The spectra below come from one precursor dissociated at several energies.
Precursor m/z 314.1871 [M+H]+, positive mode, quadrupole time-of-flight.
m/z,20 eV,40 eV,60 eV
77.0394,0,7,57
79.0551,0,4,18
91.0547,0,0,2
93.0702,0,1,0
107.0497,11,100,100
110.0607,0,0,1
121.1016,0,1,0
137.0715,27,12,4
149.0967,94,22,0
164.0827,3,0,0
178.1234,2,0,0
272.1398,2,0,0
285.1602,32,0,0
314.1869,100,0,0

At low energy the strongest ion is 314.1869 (C18H24N3O2+), but at high energy 107.0497 (C7H7O+) outgrows it.
FRAGMENTS	285.1602 C17H21N2O2+, 149.0967 C10H13O+, 137.0715 C7H9N2O+, 107.0497 C7H7O+, 79.0551 C6H7+, 77.0394 C6H5+
FORMULA	C18H23N3O2
SMILES	c1ccc(Cn2cnc3c(c2=O)CCNCC3)cc1OC(C)C
